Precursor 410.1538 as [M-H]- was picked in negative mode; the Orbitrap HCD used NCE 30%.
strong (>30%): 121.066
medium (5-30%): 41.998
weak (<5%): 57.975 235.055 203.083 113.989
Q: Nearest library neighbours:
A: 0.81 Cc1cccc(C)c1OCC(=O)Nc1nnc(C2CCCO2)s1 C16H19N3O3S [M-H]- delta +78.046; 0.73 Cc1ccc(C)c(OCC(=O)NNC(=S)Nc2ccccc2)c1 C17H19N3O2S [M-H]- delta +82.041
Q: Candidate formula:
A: C22H25N3O3S
Q: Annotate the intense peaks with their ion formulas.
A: 121.066 C8H9O-; 57.975 CNS-; 41.998 CNO-
Q: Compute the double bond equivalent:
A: 12
Q: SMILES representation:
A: c1(C)cc(C)cc(C)c1NC(=O)CSc1nnc(COc2c(C)cccc2C)o1
Q: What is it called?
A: 2-({5-[(2,6-dimethylphenoxy)methyl]-1,3,4-oxadiazol-2-yl}sulfanyl)-N-(2,4,6-trimethylphenyl)acetamide
